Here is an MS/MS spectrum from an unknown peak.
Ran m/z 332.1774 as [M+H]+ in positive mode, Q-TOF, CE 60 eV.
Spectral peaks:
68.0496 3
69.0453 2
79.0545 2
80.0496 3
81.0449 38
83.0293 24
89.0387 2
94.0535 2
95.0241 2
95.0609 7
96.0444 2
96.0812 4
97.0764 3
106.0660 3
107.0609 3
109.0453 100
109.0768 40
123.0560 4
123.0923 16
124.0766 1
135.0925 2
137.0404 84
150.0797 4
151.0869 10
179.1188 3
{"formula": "C18H22FN3O2", "rdbe": "9", "smiles": "CCn1cc(C2OCCCC2NC(=O)c2cc(C)ccc2F)cn1"}
